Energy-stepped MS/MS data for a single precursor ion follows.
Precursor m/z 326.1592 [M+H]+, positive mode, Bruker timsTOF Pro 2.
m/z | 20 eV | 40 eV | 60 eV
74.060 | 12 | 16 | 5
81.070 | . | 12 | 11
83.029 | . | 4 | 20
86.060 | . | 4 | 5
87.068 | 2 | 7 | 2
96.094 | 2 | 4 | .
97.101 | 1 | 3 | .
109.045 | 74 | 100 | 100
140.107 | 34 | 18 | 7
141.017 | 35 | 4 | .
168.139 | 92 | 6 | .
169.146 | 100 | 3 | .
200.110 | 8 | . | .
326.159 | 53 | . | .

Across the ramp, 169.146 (C10H19NO+) is the base peak at the low end and 109.045 (C7H6F+) at the high end.
Formula: C17H24FNO2S
Smiles: CC(C(=O)NCC1CCCCC1)S(=O)Cc1ccccc1F
